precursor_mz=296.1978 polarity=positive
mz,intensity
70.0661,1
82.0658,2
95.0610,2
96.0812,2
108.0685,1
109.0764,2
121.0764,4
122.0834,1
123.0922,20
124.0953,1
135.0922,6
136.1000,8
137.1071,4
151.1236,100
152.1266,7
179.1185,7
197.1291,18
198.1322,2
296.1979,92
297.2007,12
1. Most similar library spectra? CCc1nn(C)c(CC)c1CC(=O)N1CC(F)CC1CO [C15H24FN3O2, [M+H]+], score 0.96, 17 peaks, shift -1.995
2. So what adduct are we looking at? [M+H]+
3. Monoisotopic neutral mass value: 295.1896
4. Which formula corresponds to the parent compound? C15H25N3O3
5. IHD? 5
6. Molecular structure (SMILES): CCCN(CC(=O)O)C(=O)Cc1c(CC)nn(C)c1CC
7. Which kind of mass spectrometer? Bruker timsTOF Pro 2
8. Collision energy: 20/40/60 eV combined
